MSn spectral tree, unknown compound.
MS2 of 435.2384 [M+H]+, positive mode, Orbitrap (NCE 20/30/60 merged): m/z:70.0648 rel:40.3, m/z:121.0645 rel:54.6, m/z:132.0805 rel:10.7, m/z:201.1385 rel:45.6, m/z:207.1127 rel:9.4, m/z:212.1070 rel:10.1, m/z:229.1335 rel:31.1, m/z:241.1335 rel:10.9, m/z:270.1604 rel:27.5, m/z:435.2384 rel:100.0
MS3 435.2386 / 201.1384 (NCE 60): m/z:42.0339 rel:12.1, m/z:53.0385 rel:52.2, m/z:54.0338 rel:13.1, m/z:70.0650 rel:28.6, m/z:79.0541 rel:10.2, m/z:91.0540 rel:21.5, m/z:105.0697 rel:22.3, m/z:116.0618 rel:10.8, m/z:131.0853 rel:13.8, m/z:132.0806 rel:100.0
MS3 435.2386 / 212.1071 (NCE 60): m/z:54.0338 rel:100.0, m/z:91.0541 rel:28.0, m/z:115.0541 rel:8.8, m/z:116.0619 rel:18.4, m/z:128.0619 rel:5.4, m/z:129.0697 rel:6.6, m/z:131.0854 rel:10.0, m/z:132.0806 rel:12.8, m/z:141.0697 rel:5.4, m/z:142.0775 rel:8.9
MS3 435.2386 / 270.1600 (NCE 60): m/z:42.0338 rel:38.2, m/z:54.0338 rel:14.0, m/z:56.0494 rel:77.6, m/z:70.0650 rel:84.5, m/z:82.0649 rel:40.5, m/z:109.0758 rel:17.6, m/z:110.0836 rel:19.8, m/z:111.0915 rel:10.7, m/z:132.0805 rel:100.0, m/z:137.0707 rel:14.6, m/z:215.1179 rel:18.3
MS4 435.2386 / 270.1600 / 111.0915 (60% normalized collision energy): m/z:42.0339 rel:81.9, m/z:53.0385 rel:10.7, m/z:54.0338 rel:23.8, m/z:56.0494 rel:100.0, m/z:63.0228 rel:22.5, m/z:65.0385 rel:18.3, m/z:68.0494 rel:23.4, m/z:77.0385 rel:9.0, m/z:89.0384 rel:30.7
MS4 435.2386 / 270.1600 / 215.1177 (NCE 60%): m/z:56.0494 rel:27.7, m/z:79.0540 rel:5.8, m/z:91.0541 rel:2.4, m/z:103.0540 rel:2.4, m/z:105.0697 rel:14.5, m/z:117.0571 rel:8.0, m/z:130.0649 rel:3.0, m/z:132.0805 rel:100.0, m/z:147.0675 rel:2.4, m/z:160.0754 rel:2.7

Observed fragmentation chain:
C25H31N4O3+, minus C12H14N2O3 gives C13H17N2+
C25H31N4O3+, minus C11H17N3O2 gives C14H14NO+
C25H31N4O3+, minus C9H11NO2 gives C16H20N3O+, minus C10H9NO gives C6H11N2+
C25H31N4O3+, minus C9H11NO2 gives C16H20N3O+, minus C3H5N gives C13H15N2O+
Q: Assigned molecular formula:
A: C25H30N4O3
Q: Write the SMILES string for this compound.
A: COc1cccc(CNC(=O)CN2CCC3(CC2)N=C(c2ccc(C)c(C)c2)C(=O)N3)c1
